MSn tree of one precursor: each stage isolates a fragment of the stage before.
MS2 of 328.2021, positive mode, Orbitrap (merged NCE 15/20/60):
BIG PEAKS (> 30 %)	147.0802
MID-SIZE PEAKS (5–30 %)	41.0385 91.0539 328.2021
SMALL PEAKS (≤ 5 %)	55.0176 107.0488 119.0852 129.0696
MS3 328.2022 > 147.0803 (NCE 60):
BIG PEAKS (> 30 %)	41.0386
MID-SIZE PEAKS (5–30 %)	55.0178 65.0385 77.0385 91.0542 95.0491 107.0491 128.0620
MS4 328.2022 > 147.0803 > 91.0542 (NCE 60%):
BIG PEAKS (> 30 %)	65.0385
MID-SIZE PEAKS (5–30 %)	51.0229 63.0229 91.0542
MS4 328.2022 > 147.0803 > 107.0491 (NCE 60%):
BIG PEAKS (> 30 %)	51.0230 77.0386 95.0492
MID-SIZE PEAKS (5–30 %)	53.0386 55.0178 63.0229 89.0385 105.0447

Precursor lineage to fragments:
C19H26N3O2+ -(C9H15N3O)-> C10H11O+ -(C3H4O)-> C7H7+
C19H26N3O2+ -(C9H15N3O)-> C10H11O+ -(C3H4)-> C7H7O+
Note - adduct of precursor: [M+H]+. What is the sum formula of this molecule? C19H25N3O2. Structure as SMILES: OC1CC(Cn2cccn2)CC1NCc1ccc(OC2CC2)cc1.
